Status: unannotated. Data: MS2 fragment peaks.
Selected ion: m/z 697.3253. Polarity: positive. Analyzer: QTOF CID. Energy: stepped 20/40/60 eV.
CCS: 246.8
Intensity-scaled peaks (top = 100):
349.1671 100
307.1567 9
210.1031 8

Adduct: [2M+H]+
Neutral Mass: 348.1586
Precursor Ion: C40H41N8O4+
Fragments: 349.1671 C20H21N4O2+, 307.1567 C18H19N4O+, 210.1031 C13H12N3+
Formula: C20H20N4O2
Rdbe: 13
Groups: amide; benzene ring; pyrrolidine; imidazole
Smiles: CC(=O)N1CCC(C(=O)Nc2cccc(-c3nc4ccccc4[nH]3)c2)C1
